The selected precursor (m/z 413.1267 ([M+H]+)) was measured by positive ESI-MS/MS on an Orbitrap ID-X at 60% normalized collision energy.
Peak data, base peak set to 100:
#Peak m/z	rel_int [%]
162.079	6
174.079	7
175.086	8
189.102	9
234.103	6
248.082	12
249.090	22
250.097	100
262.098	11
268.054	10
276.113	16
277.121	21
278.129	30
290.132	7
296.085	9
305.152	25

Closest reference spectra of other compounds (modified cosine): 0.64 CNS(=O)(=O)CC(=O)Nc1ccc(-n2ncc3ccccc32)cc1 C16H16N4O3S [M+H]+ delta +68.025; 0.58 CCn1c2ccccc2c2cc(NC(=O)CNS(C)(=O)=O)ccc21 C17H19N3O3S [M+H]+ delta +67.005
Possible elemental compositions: C22H27Cl2FS (-0.1 ppm), C22H21ClN2O4 (+1.1 ppm), C11H24Cl2F2N6O4 (-2.4 ppm), C10H21ClF4N8OS (+2.6 ppm), C20H20N4O4S (-2.7 ppm); 102 CHNOPSFCl formulas within 5 ppm
Which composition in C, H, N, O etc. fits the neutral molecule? C20H20N4O4S
Annotate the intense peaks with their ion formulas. 305.152 C19H19N3O+; 296.085 C16H14N3OS+; 189.102 C11H13N2O+; 175.086 C10H11N2O+; 174.079 C10H10N2O+
Top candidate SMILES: CCn1c(=O)n(CC)c2cc(NC3=C(C(N)=O)S(=O)(=O)c4ccccc43)ccc21
Which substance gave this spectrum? 3-[(1,3-DIETHYL-2-OXO-2,3-DIHYDRO-1H-1,3-BENZIMIDAZOL-5-YL)AMINO]-1,1-DIOXO-1H-1-BENZOTHIOPHENE-2-CARBOXAMIDE
